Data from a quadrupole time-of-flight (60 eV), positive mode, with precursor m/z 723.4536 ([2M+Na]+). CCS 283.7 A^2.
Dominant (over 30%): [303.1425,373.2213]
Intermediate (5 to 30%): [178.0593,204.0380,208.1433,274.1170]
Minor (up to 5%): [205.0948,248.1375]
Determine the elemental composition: C18H30N4O3
Can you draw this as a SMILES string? CCC(CC)c1cc(C(=O)NCCNC(=O)NC2CCCCC2)on1
What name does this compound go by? N-{2-[(cyclohexylcarbamoyl)amino]ethyl}-3-(pentan-3-yl)-1,2-oxazole-5-carboxamide
